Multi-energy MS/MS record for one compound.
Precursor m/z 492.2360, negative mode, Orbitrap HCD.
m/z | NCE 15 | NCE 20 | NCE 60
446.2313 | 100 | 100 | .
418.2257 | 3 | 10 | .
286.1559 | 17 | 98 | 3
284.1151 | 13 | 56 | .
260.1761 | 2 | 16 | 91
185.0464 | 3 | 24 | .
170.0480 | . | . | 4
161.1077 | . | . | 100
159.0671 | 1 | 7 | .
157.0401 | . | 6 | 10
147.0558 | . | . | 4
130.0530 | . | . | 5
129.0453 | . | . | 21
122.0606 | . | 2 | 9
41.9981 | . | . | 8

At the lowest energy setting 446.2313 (C24H28N7O2-) is the base peak; at the highest, 161.1077 (C10H13N2-) is.
The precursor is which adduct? [M+HCOO]-. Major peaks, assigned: 446.2313 C24H28N7O2-; 286.1559 C16H20N3O2-; 284.1151 C14H14N5O2-; 260.1761 C15H22N3O-; 185.0464 C9H5N4O-; 161.1077 C10H13N2-; 129.0453 C8H5N2-. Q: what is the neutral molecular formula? C24H29N7O2. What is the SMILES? CCCC(NC(=O)Cc1ccc(-n2cnnn2)cc1)C(=O)Nc1cccc(N2CCCC2)c1.
